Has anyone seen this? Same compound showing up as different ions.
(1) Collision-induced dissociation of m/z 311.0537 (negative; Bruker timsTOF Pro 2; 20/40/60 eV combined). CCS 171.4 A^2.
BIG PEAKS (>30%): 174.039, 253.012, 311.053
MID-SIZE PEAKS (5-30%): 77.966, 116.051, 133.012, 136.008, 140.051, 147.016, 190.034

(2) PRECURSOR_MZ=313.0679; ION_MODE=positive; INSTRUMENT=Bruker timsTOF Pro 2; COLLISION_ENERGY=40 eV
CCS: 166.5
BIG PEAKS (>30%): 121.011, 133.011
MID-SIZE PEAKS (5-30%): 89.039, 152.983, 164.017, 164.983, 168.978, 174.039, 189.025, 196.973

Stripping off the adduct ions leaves 312.0610 from 311.0537 as [M-H]-, 312.0606 from 313.0679 as [M+H]+.
Formula	C13H16N2O3S2
Fragments	from the [M+H]+ precursor, 174.039 C10H8NS+
Smiles	Cc1nc(S(=O)(=O)NCC(C)O)c(-c2ccccc2)s1
